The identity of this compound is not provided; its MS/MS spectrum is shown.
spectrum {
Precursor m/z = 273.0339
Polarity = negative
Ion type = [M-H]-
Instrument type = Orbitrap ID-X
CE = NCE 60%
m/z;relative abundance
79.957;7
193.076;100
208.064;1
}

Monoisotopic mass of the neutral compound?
274.0412
Annotated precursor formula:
C13H9N2O3S-
Major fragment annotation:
193.076 C13H9N2-; 79.957 O3S-
What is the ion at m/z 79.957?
O3S-
Losses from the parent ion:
O3S (sulfur trioxide) to 193.076
Telltale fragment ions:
79.957 = SO3 radical anion
Deduce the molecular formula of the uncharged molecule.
C13H10N2O3S
Sum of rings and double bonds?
10
Q: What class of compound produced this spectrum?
Phenylbenzimidazoles
Predicted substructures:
sulfonic acid; benzene ring; imidazole
Annotation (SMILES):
O=S(=O)(O)c1ccc2nc(-c3ccccc3)[nH]c2c1
Known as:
Ensulizole
